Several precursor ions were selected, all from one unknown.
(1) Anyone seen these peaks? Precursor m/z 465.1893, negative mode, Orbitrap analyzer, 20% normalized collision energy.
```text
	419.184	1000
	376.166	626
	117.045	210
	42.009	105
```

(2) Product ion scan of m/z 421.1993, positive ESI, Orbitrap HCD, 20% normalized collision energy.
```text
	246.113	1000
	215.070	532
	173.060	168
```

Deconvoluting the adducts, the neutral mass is 420.1911 from 465.1893 as [M+HCOO]-, 420.1920 from 421.1993 as [M+H]+.
Formula	C22H24N6O3
Fragments	from the [M+H]+ precursor, 246.113 C14H16NO3+, 215.070 C13H11O3+, 173.060 C11H9O2+
Smiles	COc1ccc(C2C(C(=O)NCc3nnnn3-c3ccccc3)CCC(=O)N2C)cc1
